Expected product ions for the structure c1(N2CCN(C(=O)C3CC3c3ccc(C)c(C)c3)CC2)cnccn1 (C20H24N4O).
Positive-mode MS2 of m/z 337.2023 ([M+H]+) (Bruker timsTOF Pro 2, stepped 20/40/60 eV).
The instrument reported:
# intense [above 30% of base peak]
145.102 [C11H13+]; 158.074; 165.114 [C8H13N4+]; 173.097 [C12H13O+]; 337.203 [C20H25N4O+]
# moderate [5-30%]
130.079 [C10H10+]; 155.086 [C12H11+]; 157.066 [C11H9O+]
CCS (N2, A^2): 181.0
